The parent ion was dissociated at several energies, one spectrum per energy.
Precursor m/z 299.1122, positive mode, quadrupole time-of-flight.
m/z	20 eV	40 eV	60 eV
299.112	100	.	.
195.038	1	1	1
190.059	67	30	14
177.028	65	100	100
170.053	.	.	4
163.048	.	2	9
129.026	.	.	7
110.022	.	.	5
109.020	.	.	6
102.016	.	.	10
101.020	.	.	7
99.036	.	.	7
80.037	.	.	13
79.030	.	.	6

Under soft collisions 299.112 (C13H14F3N4O+) leads; under hard collisions 177.028 (C6H4F3N2O+) leads.
{"adduct": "[M+H]+", "fragments": "190.059 C7H7F3N3+; 177.028 C6H4F3N2O+; 80.037 C4H4N2+", "formula": "C13H13F3N4O", "smiles": "c1ccc(C)nc1N(C)C(=O)c1cc(C(F)(F)F)n(C)n1"}
